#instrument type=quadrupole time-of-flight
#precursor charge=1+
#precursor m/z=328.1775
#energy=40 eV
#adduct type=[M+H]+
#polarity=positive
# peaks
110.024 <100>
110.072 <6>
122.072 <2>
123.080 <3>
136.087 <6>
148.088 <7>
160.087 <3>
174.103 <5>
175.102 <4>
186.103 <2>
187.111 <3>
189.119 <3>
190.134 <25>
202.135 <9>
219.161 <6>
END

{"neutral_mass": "327.1695", "formula": "C17H21N5O2", "smiles": "C1(C2CC2)CN(C(=O)c2ncoc2C)CC1c1nc(C2CC2)n[nH]1", "name": "3-cyclopropyl-5-[(3R,4R)-4-cyclopropyl-1-(5-methyl-1,3-oxazole-4-carbonyl)pyrrolidin-3-yl]-1H-1,2,4-triazole"}
